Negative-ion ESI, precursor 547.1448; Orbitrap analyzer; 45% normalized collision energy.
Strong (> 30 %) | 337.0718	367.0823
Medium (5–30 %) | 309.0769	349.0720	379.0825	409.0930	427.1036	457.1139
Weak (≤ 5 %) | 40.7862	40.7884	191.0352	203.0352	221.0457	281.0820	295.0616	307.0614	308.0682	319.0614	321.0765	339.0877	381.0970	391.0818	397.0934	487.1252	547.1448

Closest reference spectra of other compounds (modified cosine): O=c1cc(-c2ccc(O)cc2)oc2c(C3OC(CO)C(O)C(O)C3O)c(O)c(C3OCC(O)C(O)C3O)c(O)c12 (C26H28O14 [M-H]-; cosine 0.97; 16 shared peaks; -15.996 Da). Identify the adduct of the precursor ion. [M-H]-. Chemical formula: C26H28O13. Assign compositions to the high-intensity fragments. 457.1139 C23H21O10-, 409.0930 C22H17O8-, 367.0823 C20H15O7-, 349.0720 C20H13O6-, 337.0718 C19H13O6-. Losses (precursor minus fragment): C6H12O6 (a hexose) to 367.0823. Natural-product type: Shikimates and Phenylpropanoids; Flavonoids. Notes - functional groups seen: phenol, alcohol, benzene ring. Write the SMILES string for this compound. o1c(-c2ccccc2)cc(=O)c2c(O)c(C3OCC(O)C(O)C3O)c(O)c(C3OC(CO)C(O)C(O)C3O)c12. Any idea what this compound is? Chrysin 6-C-arabinoside 8-C-glucoside. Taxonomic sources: Scutellaria baicalensis.
